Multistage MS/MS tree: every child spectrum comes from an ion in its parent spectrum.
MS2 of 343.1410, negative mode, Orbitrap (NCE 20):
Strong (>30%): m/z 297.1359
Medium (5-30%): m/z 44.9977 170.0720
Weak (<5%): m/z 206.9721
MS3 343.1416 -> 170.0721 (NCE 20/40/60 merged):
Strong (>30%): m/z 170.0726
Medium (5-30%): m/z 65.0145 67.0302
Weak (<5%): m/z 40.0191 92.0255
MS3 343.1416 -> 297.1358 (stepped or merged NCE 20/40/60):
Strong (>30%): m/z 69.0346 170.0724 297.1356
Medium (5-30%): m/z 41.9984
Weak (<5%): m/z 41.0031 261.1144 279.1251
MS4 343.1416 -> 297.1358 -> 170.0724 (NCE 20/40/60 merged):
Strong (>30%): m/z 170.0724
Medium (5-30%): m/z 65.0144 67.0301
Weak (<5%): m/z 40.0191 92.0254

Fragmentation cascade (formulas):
C17H19N4O4- -(C7H11NO4)-> C10H8N3-
C17H19N4O4- -(CH2O2)-> C16H17N4O2- -(C6H9NO2)-> C10H8N3-
{"adduct": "[M+HCOO]-", "formula": "C16H18N4O2", "smiles": "NC(=O)C1(O)CCN(c2ccnc(-c3ccccc3)n2)CC1"}
